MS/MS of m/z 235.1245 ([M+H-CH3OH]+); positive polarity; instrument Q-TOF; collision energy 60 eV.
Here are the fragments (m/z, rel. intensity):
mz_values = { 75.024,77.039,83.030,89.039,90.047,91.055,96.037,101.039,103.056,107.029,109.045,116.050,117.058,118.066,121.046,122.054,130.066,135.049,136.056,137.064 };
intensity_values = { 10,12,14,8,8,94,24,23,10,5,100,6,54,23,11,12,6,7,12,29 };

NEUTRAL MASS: 266.1431
PRECURSOR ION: C13H16FN2O+
FORMULA: C14H19FN2O2
GROUPS: methoxy, urea, benzene ring, aryl fluoride
SMILES: COCc1cc(CNC(=O)NCC2CC2)ccc1F
